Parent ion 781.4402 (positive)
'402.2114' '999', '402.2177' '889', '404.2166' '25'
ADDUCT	[2M+Na]+
NEUTRAL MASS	379.2260
FORMULA	C23H29N3O2
INSTRUMENT	Bruker timsTOF Pro 2
COLLISION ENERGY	20 eV
CCS	276.1
